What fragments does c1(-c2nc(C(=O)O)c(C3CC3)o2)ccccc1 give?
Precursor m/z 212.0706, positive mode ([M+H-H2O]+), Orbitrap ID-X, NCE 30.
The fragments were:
- strong, > 30 %: 184.076
- medium, 5–30 %: 103.054; 104.049; 129.070; 212.071
